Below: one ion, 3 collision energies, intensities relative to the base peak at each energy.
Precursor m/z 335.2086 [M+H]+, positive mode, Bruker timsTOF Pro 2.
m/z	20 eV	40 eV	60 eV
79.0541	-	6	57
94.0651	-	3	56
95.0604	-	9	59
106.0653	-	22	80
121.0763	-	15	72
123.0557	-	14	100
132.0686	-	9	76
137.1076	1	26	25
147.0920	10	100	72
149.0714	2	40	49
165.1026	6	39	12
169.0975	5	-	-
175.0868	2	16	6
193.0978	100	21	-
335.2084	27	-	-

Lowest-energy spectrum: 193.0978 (C10H13N2O2+) on top. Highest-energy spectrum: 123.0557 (C6H7N2O+) on top.
FRAGMENTS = 193.0978 C10H13N2O2+; 175.0868 C10H11N2O+; 165.1026 C9H13N2O+; 149.0714 C8H9N2O+; 147.0920 C9H11N2+; 137.1076 C8H13N2+; 132.0686 C8H8N2+; 123.0557 C6H7N2O+
FORMULA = C17H26N4O3
SMILES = CNC(=O)C1CCCN(C(=O)c2cn(C)nc2C2CCOCC2)C1
